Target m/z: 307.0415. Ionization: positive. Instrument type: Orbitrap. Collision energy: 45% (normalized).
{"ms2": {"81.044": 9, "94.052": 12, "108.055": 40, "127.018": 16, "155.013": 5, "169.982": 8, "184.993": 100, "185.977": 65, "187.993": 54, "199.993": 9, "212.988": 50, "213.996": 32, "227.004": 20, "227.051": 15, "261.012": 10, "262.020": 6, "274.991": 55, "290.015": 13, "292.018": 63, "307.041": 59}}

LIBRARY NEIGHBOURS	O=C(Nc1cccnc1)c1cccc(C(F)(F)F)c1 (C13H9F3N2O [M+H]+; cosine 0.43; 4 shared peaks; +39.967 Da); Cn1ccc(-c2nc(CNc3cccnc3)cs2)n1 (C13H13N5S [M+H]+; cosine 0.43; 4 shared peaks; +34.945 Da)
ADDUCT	[M+H]+
FORMULA	C13H11ClN4OS
GROUPS	methoxy, benzene ring, thiazole, pyrimidine, aryl chloride
SMILES	COc1ccc(Cl)c2sc(NCc3ncccn3)nc12
